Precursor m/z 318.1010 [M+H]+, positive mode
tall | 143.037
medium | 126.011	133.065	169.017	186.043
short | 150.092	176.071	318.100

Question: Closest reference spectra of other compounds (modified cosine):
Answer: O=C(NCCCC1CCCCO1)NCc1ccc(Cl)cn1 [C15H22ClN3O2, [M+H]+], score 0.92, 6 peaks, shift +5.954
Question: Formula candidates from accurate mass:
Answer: C13H19NO6S (+1.3 ppm), C16H16ClN3O2 (+2.0 ppm), C13H20Cl2F3N (+3.9 ppm), C17H11N5O2 (+7.7 ppm); 55 CHNOPSFCl formulas within 10 ppm
Question: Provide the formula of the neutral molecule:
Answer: C16H16ClN3O2
Question: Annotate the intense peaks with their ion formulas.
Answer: 186.043 C7H9ClN3O+, 169.017 C7H6ClN2O+, 143.037 C6H8ClN2+, 133.065 C9H9O+, 126.011 C6H5ClN+
Question: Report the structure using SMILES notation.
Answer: O=C(NCc1ccc(Cl)cn1)NC1c2ccccc2CC1O
Question: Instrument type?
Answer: Bruker timsTOF Pro 2
Question: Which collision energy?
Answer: 20 eV
Question: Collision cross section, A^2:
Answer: 174.7
